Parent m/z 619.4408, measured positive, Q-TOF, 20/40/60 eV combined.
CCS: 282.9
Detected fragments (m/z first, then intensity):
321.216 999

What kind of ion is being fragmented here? [2M+Na]+. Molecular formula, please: C16H30N2O3. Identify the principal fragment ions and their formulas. 321.216 C16H30N2NaO3+.
